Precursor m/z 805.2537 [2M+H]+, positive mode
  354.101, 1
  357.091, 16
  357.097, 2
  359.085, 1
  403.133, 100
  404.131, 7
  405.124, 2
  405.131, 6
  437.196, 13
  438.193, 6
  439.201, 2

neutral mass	402.1249
formula	C20H22N2O5S
instrument	Bruker timsTOF Pro 2
collision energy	20 eV
ccs	283.8
